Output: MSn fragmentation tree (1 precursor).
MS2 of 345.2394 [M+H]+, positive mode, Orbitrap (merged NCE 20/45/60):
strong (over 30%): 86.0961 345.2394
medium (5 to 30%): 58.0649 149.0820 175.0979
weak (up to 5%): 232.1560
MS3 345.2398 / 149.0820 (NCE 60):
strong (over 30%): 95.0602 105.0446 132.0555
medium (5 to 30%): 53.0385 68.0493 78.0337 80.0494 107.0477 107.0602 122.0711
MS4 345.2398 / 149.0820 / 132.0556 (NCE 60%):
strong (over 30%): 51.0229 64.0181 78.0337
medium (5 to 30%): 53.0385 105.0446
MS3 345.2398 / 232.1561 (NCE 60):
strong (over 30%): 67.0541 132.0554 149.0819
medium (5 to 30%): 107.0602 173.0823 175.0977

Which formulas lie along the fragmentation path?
C18H29N6O+, minus C11H20N2O gives C7H9N4+, minus H3N gives C7H6N3+
C18H29N6O+, minus C6H11NO gives C12H18N5+
{"formula": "C18H28N6O", "smiles": "c1(C)cc2ncnc(NC3CC(CNC(=O)CN(CC)CC)C3)c2[nH]1", "name": "2-(diethylamino)-N-{[3-({6-methyl-5H-pyrrolo[3,2-d]pyrimidin-4-yl}amino)cyclobutyl]methyl}acetamide"}
